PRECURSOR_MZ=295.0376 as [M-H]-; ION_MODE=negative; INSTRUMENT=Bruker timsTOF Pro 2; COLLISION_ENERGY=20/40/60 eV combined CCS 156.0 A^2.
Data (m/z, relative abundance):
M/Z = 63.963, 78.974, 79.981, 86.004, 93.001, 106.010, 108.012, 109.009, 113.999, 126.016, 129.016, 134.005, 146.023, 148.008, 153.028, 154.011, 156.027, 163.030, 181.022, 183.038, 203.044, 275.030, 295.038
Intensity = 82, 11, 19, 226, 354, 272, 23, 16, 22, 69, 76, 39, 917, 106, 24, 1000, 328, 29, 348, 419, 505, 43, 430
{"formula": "C10H11F3N2O3S", "smiles": "c1(F)c(F)ccc(NC(=O)CNS(=O)(=O)CC)c1F"}
